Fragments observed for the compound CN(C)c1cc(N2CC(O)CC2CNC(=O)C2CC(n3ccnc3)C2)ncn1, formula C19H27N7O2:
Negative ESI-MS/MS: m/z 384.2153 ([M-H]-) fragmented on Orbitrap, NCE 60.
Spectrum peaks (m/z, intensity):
big peaks, above 30% of base peak: 67.0296 [C3H3N2-]
mid-size peaks, 5-30%: 137.0828 [C6H9N4-]
small peaks, below 5%: 256.0997 151.0981 [C7H11N4-] 214.0783 189.1136 [C10H13N4-] 41.9982 [CNO-]
